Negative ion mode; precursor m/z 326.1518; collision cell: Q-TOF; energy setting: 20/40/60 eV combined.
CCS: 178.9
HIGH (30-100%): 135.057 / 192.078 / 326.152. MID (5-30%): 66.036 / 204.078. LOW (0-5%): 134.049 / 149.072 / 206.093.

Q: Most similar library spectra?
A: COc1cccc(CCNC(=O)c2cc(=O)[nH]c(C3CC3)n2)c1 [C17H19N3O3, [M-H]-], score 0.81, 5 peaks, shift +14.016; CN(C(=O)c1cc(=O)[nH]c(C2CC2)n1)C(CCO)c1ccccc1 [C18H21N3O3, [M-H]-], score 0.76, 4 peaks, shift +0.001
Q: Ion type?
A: [M-H]-
Q: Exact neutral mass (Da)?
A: 327.1583
Q: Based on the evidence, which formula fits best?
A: C18H21N3O3
Q: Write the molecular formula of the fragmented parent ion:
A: C18H20N3O3-
Q: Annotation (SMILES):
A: C1(c2nc(C(=O)N(C)CCc3ccccc3OC)cc(=O)[nH]2)CC1
